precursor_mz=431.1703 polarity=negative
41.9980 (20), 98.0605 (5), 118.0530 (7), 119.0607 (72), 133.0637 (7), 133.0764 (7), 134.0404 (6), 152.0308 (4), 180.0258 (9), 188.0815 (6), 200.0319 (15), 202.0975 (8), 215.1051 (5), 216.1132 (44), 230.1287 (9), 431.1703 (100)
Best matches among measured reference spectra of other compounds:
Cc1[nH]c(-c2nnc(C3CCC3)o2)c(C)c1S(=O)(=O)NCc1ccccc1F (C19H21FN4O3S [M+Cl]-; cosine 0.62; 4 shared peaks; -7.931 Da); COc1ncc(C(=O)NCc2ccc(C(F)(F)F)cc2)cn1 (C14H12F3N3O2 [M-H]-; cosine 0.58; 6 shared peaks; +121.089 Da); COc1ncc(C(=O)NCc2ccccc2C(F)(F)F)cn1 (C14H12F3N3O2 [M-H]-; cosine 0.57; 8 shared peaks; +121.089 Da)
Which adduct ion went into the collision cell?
[M-H]-
Determine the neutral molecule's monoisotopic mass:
432.1773
Formula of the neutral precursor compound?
C22H23F3N4O2
Precursor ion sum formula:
C22H22F3N4O2-
Top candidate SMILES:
C(NC(=O)Cn1c(C)cc(-c2nnc(C3CCC3)o2)c1C)c1ccccc1C(F)(F)F
MS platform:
Orbitrap ID-X
Energy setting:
merged NCE 20/45/60
